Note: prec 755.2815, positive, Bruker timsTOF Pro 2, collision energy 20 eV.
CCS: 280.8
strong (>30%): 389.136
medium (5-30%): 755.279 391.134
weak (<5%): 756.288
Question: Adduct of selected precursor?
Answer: [2M+Na]+
Question: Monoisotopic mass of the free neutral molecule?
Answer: 366.1459
Question: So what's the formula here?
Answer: C17H23ClN4O3
